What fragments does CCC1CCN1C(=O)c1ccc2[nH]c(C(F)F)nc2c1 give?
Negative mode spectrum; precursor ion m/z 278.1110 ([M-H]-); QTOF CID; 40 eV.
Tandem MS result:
|| MZ || rel_int ||
|| 127.0303 || 100 ||
|| 166.0348 || 61 ||
|| 182.0363 || 20 ||
|| 202.0425 || 90 ||
|| 222.0487 || 83 ||
|| 230.0742 || 43 ||
|| 250.0799 || 25 ||
|| 258.1059 || 71 ||
